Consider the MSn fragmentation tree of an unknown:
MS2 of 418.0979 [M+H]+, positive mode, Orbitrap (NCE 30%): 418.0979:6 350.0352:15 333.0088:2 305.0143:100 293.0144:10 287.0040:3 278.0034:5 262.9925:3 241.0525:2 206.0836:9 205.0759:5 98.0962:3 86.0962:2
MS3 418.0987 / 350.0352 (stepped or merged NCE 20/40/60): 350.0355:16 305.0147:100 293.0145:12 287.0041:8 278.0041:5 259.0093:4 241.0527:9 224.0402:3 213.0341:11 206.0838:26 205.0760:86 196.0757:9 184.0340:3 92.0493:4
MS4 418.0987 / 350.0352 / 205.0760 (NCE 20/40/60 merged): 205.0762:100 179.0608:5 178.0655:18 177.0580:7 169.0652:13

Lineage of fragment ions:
C20H21ClN3O3S+, minus C5H8 gives C15H13ClN3O3S+, minus CH4ClNO3S gives C14H9N2+
Which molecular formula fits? C20H20ClN3O3S. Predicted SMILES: O=C(CN1N=C(c2ccccc2)c2cc(Cl)ccc2S1(=O)=O)NC1CCCC1.
